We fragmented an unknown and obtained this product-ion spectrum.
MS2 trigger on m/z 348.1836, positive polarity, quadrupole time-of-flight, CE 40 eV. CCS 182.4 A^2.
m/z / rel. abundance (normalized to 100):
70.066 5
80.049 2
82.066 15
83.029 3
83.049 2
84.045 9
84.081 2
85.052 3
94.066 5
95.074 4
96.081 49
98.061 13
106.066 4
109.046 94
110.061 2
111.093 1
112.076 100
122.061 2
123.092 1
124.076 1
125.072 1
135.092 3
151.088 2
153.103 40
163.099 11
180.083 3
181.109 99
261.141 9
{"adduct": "[M+H]+", "formula": "C17H22FN5O2", "smiles": "CN(Cc1ccc(F)cc1)C(=O)CN1CCC(O)(Cn2ccnn2)C1"}
